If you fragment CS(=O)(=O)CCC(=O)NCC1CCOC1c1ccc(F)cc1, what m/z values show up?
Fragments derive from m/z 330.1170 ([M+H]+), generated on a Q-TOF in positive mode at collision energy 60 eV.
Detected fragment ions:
73.0289:7%|109.0454:19% C7H6F+|115.0546:5% C9H7+|125.0392:3% C7H6FO+|133.0453:20% C9H6F+|145.0459:11% C10H6F+|146.0531:100% C10H7F+|159.0613:7% C11H8F+
Collision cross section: 174.5
